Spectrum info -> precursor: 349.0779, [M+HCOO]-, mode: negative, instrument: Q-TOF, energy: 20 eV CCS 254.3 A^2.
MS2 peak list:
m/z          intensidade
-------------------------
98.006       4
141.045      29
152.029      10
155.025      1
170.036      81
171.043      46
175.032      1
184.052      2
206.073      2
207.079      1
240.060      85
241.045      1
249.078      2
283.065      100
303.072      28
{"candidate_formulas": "C14H13FN4OS (+0.9 ppm), C9H13F5N4S (+5.2 ppm), C8H18ClFN4O3S (+8.2 ppm), C10H19ClF2N2O2S (-8.8 ppm); 58 CHNOPSFCl formulas within 10 ppm", "formula": "C14H13FN4OS", "fragments": "303.072 C14H12FN4OS-, 283.065 C14H11N4OS-, 240.060 C13H10N3S-, 170.036 C9H4N3O-, 152.029 C6H6N3S-, 98.006 C4H4NS-", "rdbe": "10", "smiles": "Cc1csc(CNC(=O)NCc2ccc(C#N)cc2F)n1"}
